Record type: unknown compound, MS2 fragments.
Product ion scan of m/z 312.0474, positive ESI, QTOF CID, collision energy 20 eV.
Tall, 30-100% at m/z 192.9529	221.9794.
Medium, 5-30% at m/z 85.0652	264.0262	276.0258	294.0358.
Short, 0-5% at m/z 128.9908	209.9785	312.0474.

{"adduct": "[M+H]+", "neutral_losses": "H2O (water) to 294.0358; H4O2 (two waters) to 276.0258", "formula": "C11H15ClFNO4S", "smiles": "CC(CO)(CO)CNS(=O)(=O)c1cc(F)cc(Cl)c1"}
